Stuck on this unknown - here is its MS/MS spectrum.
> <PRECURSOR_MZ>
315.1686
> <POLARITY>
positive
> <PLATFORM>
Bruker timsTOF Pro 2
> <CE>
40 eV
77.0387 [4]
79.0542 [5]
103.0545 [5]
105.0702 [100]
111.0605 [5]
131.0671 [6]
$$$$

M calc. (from [M+H]+): 315.1686 - 1.0073 = 314.1613 Da
We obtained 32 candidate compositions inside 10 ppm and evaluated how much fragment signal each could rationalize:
C18H25ClF2 +0.1 ppm, 100%
C11H19FN8O2 -0.6 ppm, 100%
C16H21F3N2O +2.3 ppm, 100%
C19H20F2N2 +5.9 ppm, 100%
Both C16H21F3N2O and C18H25ClF2 annotate the same product ions, yet the formula is C16H21F3N2O (+2.3 ppm, RDBE 6).
Reading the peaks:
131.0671 C7H9F2+, loss of C9H13FN2O
111.0605 C7H8F+, loss of C9H14F2N2O
105.0702 C8H9+, loss of C8H13F3N2O
103.0545 C8H7+, loss of C8H15F3N2O
79.0542 C6H7+, loss of C10H15F3N2O
77.0387 C6H5+, loss of C10H17F3N2O; phenyl
For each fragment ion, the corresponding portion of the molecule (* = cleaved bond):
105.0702 *CCc1ccccc1
103.0545 *CCc1ccccc1
79.0542 *c1ccccc1
77.0387 *c1ccccc1
It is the C16H21F3N2O compound drawn as O=C(NCCc1ccccc1)NC1CCCC(C(F)(F)F)C1.
